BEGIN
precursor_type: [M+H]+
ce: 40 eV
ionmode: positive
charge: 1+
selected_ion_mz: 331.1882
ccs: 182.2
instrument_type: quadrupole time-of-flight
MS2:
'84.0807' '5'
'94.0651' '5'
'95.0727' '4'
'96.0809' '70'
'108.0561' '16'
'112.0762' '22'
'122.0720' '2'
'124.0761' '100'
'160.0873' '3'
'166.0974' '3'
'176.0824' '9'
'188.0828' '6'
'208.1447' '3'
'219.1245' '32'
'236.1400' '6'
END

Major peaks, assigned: 236.1400 C12H18N3O2+; 219.1245 C11H15N4O+; 188.0828 C10H10N3O+; 176.0824 C9H10N3O+; 124.0761 C7H10NO+; 112.0762 C6H10NO+; 108.0561 C5H6N3+; 96.0809 C6H10N+. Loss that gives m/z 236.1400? C4H5N3. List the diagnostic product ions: 84.0807 = tetrahydropyridinium (piperidine type). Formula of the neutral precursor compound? C16H22N6O2. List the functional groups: amide; tertiary amine; piperidine; pyrimidine. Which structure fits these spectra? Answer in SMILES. CCCc1nc(CN2CCC(C(=O)Nc3ncccn3)CC2)no1.
